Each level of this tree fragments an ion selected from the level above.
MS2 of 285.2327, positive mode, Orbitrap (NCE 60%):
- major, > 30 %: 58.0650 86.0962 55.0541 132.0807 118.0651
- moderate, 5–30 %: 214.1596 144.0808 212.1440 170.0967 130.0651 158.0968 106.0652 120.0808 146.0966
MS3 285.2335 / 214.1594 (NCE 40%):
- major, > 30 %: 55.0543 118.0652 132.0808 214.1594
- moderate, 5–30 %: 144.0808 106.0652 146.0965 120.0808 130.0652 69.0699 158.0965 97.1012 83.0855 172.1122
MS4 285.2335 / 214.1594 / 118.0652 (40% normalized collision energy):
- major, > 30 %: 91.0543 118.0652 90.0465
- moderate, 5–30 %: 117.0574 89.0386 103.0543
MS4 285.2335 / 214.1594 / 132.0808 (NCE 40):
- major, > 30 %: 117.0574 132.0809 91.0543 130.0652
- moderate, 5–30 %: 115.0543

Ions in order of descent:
C19H29N2+, minus C4H9N gives C15H20N+
Question: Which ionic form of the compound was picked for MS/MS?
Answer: [M+H]+
Question: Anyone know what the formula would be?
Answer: C19H28N2
Question: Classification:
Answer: Indoles and derivatives / N-alkylindoles
Question: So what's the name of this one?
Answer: Iprindole
Question: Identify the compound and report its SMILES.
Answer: CN(C)CCCn1c2c(c3ccccc31)CCCCCC2
